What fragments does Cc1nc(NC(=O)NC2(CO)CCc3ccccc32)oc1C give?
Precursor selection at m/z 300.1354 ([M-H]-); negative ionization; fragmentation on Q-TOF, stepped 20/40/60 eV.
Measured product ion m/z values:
strong (>30%): 111.0562 [C5H7N2O-] 130.0667 [C9H8N-] 158.0599 [C10H8NO-] 188.0711 [C11H10NO2-]
weak (<5%): 77.0399 [C6H5-] 127.0540 [C10H7-]
Ion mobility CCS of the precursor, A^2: 174.5
